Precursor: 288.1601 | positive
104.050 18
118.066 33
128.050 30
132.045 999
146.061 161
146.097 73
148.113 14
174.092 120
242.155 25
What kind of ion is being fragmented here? [M+H]+. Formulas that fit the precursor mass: C17H21NO3 (+2.4 ppm), C15H23F2NS (+3.1 ppm), C11H23F2NO5 (-5.6 ppm), C11H22N5O2P (+6.0 ppm); 16 CHNOPSFCl formulas within 10 ppm. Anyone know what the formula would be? C17H21NO3. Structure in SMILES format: c1cccc2c1N(C(=O)CC1(C(=O)O)CCC1)CCCC2. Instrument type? Bruker timsTOF Pro 2. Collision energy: 40 eV. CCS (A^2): 163.4.
